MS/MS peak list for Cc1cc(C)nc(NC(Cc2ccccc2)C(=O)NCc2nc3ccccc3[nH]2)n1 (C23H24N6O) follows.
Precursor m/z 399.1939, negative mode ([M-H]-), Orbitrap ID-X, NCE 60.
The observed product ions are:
41.9979 38 CNO-
117.0451 59 C7H5N2-
122.0716 100 C6H8N3-
130.0528 8 C8H6N2-
144.0559 25 C8H6N3-
146.0604 17 C9H8NO-
146.0716 76 C8H8N3-
233.1075 7
